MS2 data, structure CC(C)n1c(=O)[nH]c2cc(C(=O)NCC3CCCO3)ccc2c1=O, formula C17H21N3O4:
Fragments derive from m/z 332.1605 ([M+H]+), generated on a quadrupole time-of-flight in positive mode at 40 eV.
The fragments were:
```
mz:189.030 ab:100 "C9H5N2O3+"
mz:231.077 ab:48 "C12H11N2O3+"
mz:161.035 ab:32 "C8H5N2O2+"
mz:206.056 ab:4 "C9H8N3O3+"
mz:163.051 ab:4 "C8H7N2O2+"
mz:118.029 ab:3
```
